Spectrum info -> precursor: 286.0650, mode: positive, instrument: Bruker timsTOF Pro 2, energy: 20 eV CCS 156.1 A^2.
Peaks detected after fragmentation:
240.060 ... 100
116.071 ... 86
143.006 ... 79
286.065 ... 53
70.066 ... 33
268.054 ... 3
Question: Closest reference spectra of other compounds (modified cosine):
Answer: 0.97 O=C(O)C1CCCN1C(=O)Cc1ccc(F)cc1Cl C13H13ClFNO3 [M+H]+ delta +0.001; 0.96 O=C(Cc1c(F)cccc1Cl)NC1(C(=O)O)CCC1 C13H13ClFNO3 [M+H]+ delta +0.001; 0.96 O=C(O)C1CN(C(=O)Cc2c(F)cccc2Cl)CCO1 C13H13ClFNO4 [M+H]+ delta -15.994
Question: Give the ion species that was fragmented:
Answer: [M+H]+
Question: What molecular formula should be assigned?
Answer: C13H13ClFNO3
Question: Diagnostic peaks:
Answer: 70.066 = pyrrolinium (proline/pyrrolidine immonium)
Question: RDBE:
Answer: 7
Question: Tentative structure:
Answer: O=C(O)C1CCCN1C(=O)Cc1c(F)cccc1Cl
